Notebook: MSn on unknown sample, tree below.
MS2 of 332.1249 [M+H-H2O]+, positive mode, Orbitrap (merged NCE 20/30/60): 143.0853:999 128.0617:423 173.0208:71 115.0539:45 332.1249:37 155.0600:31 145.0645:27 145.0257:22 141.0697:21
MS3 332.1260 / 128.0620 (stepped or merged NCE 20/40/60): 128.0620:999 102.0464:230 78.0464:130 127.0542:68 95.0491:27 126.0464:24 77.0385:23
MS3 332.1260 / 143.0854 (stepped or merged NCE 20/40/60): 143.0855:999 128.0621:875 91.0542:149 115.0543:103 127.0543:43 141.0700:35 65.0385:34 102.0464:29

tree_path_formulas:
C19H17F3NO+, minus C9H9F3NO gives C10H8+
C19H17F3NO+, minus C8H6F3NO gives C11H11+
{"formula": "C19H18F3NO2", "smiles": "C1Cc2ccccc2CC1(O)CNC(=O)c1ccccc1C(F)(F)F"}
